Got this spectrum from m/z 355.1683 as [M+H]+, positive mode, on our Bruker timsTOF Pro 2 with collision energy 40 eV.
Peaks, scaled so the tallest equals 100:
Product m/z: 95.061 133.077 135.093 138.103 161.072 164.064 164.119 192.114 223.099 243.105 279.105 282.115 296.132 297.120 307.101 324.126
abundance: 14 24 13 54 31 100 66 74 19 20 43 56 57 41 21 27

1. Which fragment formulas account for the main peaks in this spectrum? 296.132 C16H15FN5+, 282.115 C15H13FN5+, 279.105 C16H12FN4+, 192.114 C10H14N3O+, 164.064 C8H7FN3+
2. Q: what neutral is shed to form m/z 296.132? C2H5NO
3. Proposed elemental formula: C18H19FN6O
4. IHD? 12
5. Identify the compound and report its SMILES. Cn1nccc1C1C(Nc2ncnc3cccc(F)c23)CCC(=O)N1C
6. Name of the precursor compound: (5R,6R)-5-[(5-fluoroquinazolin-4-yl)amino]-1-methyl-6-(1-methyl-1H-pyrazol-5-yl)piperidin-2-one
